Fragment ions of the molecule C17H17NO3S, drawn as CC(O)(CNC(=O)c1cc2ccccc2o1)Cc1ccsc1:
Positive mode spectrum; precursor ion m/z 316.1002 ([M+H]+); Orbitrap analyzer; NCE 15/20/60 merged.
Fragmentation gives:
major [30-100%]: m/z 137.0418 [C8H9S+], 145.0283 [C9H5O2+], 298.0894 [C17H16NO2S+]
moderate [5-30%]: m/z 58.9948, 97.0104 [C5H5S+], 103.0540 [C8H7+], 135.0261 [C8H7S+], 174.0549 [C10H8NO2+]
